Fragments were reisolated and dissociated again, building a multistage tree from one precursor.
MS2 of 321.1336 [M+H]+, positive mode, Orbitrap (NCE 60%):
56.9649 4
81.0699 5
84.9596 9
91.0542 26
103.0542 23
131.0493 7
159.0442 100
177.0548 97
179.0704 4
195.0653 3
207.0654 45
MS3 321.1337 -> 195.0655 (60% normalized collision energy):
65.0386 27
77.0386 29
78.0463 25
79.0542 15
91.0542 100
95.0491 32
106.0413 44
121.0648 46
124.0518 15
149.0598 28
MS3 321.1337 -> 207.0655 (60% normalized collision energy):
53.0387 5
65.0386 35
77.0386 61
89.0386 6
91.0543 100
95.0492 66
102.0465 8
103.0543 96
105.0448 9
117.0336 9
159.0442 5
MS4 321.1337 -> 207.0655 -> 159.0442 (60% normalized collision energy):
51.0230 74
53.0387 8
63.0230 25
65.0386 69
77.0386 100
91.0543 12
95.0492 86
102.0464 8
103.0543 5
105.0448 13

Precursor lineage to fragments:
C17H21O6+ -(C7H10O2)-> C10H11O4+
C17H21O6+ -(C6H10O2)-> C11H11O4+ -(CH4O2)-> C10H7O2+
What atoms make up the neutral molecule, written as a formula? C17H20O6. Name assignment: mycophenolic acid. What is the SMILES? C(CC(C)=CCc1c(O)c2c(c(C)c1OC)COC2=O)C(=O)O.
